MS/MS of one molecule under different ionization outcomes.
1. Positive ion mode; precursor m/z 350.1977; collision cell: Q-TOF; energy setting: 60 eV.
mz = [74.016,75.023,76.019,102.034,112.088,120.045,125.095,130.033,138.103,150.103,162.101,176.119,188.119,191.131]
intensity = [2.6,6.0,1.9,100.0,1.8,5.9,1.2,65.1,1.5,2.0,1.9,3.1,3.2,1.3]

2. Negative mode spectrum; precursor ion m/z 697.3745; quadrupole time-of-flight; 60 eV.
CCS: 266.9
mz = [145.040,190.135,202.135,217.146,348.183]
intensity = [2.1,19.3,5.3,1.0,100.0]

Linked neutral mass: 349.1904 from 350.1977 as [M+H]+, 349.1909 from 697.3745 as [2M-H]-
{"formula": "C20H23N5O", "fragments": "from the [M+H]+ precursor, 188.119 C11H14N3+, 176.119 C10H14N3+, 120.045 C7H6NO+, 102.034 C7H4N+, 75.023 C6H3+", "smiles": "CC(C)c1n[nH]c(C2CN(C(=O)c3ccc(C#N)cc3)CC2C2CC2)n1"}
